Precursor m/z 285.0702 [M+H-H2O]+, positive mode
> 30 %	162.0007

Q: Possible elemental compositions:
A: C12H15FN2O4S (-0.6 ppm), C15H14N2O3S (+3.2 ppm), C13H11FN6S (-5.0 ppm); 26 CHNOPSFCl formulas within 5 ppm
Q: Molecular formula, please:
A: C15H14N2O3S
Q: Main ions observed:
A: 162.0007 C8H4NOS+
Q: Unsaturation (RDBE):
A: 10
Q: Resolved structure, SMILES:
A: CC(O)(CNC(=O)c1ccc2ncsc2c1)c1ccco1
Q: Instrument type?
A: Orbitrap ID-X
Q: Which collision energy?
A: NCE 30
